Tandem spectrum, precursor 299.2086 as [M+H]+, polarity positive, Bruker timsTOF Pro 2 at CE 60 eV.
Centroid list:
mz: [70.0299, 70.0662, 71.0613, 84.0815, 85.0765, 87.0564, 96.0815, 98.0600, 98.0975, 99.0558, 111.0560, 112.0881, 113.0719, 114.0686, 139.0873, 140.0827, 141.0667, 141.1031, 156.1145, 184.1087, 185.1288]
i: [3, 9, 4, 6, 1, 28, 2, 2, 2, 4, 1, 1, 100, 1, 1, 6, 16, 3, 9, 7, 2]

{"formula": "C14H26N4O3", "smiles": "CC1C(=O)NCCN1C(=O)NCCN1CCOC(C)(C)C1"}
